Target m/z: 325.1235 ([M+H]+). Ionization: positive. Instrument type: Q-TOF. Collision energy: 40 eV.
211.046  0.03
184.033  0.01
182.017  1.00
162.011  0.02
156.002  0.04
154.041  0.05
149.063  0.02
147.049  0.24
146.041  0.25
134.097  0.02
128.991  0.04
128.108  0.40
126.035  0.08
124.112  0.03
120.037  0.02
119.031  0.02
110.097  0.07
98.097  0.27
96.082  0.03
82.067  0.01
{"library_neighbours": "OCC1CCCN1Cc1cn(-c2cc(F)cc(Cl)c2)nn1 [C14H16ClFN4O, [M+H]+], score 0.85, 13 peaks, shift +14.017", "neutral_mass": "324.1153", "formula": "C15H18ClFN4O", "precursor_ion": "C15H19ClFN4O+", "smiles": "CC1(O)CCCN(Cc2cn(-c3ccc(F)c(Cl)c3)nn2)C1"}
